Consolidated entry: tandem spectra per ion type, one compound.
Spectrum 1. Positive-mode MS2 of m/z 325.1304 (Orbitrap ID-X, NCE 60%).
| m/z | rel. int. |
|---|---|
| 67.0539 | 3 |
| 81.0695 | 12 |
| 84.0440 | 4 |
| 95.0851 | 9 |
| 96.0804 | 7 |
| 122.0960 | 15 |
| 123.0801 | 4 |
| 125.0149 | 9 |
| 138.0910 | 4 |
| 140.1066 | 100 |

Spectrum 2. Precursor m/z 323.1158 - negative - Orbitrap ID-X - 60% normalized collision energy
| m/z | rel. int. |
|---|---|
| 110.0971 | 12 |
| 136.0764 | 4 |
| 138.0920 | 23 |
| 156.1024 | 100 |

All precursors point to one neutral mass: 324.1231 from 325.1304 as [M+H]+, 324.1231 from 323.1158 as [M-H]-.
1. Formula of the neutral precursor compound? C16H21ClN2O3
2. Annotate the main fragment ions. from the [M-H]- precursor, 156.1024 C8H14NO2-, 138.0920 C8H12NO-, 136.0764 C8H10NO-, 110.0971 C7H12N-
3. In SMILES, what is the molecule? O=C(O)CCC1CCCCN1C(=O)NCc1cccc(Cl)c1
